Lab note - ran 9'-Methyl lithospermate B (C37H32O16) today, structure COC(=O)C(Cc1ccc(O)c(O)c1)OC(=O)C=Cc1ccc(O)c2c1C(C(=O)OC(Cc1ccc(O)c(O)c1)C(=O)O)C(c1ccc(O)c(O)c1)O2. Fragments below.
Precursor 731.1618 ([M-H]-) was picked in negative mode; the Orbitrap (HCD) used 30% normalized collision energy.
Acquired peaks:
m/e	int (%)
185.0235	7
201.0183	16
219.0288	5
279.0288	2
295.0602	24
321.0394	100
339.0501	19
